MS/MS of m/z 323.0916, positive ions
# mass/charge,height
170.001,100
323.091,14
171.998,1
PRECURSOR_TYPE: [M+H]+. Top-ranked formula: C14H15ClN4O3. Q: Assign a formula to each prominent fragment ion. 170.001 C7H5ClNO2+. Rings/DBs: 9. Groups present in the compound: amide; methoxy; pyridine; pyrrolidine; aryl chloride. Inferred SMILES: COc1ncc(C(=O)N2CCC(c3nc(C)no3)C2)cc1Cl. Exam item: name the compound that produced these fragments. 3-chloro-2-methoxy-5-[3-(3-methyl-1,2,4-oxadiazol-5-yl)pyrrolidine-1-carbonyl]pyridine. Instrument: Bruker timsTOF Pro 2. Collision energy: 20 eV. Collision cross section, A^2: 173.7.
